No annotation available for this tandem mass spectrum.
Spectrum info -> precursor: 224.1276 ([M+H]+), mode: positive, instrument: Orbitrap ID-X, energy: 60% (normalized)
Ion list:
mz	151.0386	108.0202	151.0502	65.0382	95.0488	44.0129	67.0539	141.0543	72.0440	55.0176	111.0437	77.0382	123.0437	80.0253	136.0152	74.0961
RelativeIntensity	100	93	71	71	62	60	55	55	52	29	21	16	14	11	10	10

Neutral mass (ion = [M+H]+): 224.1276 - 1.0073 = 223.1203 Da.
There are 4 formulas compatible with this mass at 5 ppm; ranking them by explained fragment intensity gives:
C12H17NO3 -2.3 ppm, 90%
C6H18N5O2P +2.3 ppm, 40%
C10H19F2NS -1.4 ppm, 32%
C7H18ClN5O +1.5 ppm, 26%
Taking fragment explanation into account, C12H17NO3 ranks highest (-2.3 ppm; RDBE 5).
The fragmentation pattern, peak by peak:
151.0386 C8H7O3+, loss of diethylamine (C4H11N)
111.0437 C6H7O2+, loss of C6H11NO
108.0202 C6H4O2+, loss of C6H14NO
95.0488 C6H7O+, loss of C6H11NO2
77.0382 C6H5+, loss of C6H13NO3; phenyl
72.0440 C3H6NO+, loss of C9H12O2
67.0539 C5H7+, loss of C7H11NO3
65.0382 C5H5+, loss of C7H13NO3
55.0176 C3H3O+, loss of C9H15NO2
Superclass/class: Methoxyphenols
Which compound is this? Ethamivan, C12H17NO3, SMILES CCN(CC)C(=O)c1ccc(O)c(OC)c1.
